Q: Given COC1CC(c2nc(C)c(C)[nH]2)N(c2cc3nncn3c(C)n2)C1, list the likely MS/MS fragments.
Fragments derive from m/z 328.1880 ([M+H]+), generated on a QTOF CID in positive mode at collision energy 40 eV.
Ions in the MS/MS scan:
- strong, > 30 %: 200.094, 174.078, 147.093
- medium, 5–30 %: 97.077, 135.093, 159.067, 232.120, 106.041, 133.052, 162.078, 123.093
- weak, ≤ 5 %: 149.108
